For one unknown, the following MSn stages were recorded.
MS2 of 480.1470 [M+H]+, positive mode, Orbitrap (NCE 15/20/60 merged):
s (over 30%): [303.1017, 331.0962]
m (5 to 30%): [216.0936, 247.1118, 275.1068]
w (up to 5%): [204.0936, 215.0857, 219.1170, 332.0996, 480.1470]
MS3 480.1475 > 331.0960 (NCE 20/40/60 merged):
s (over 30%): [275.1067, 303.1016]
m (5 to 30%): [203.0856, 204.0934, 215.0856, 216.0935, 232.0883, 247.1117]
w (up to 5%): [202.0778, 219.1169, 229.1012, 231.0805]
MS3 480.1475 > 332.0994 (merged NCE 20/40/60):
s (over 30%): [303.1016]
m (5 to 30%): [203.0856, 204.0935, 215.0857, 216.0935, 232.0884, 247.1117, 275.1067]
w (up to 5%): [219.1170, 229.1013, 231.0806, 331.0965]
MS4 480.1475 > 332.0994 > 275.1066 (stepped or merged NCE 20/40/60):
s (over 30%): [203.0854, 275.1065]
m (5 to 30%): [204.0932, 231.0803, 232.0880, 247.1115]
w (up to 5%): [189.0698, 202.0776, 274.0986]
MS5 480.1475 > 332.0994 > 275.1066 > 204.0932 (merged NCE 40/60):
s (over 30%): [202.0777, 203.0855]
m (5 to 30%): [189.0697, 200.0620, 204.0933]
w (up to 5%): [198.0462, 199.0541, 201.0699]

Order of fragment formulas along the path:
C26H26NO6S+ -(C5H11NO2S)-> C21H15O4+
- Formula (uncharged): C26H25NO6S
- Molecule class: Benzofurans
- Report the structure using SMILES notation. CSCCC(NC(=O)Cc1c(C)c2cc3c(-c4ccc(C)cc4)coc3cc2oc1=O)C(=O)O
- Best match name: EiM07-29218
